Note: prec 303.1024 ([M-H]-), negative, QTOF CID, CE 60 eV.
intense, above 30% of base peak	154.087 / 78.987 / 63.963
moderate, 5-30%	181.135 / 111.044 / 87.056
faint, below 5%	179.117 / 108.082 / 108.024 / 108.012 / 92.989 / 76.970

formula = C12H20N2O5S
smiles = CN(CC(=O)N1CC2CCCC2(C(=O)O)C1)S(C)(=O)=O
